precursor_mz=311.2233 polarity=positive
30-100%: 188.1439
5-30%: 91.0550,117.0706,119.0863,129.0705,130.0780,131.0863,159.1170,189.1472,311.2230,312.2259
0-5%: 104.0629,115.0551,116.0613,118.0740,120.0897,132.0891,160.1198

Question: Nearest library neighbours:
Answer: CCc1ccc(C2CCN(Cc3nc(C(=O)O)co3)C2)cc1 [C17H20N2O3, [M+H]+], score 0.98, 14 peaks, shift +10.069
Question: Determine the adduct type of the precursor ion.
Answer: [M+H]+
Question: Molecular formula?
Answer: C19H26N4
Question: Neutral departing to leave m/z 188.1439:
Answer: C6H9N3
Question: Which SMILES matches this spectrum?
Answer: C1CCCc2nnc(CN3CCC(c4ccc(CC)cc4)C3)n21
Question: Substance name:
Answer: 3-(4-ethylphenyl)-1-({5H,6H,7H,8H-[1,2,4]triazolo[4,3-a]pyridin-3-yl}methyl)pyrrolidine
Question: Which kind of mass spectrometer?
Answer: Bruker timsTOF Pro 2
Question: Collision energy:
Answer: 20/40/60 eV combined
Question: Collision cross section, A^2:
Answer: 179.2
